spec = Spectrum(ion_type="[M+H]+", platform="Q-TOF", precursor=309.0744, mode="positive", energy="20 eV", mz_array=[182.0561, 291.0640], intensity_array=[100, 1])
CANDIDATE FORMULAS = C9H11F3N6OS (+1.3 ppm), C13H13ClN4O3 (-1.6 ppm), C14H8F4N4 (-4.5 ppm), C9H14F2N6S2 (-5.9 ppm); 74 CHNOPSFCl formulas within 10 ppm
FORMULA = C13H13ClN4O3
FRAGMENTS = 182.0561 C7H8N3O3+
SMILES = Cn1c(N)c(C(=O)Nc2cccc(Cl)c2)c(=O)n(C)c1=O
